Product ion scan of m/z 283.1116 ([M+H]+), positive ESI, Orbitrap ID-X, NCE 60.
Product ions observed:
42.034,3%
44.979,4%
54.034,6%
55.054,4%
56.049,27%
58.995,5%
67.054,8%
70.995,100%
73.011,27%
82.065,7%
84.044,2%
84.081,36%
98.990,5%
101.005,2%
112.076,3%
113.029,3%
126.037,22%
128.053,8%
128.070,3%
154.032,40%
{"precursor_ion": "C13H19N2O3S+", "formula": "C13H18N2O3S", "rdbe": "6", "smiles": "CCc1nc(C)c(C(=O)N2CCC(C)(C(=O)O)C2)s1"}
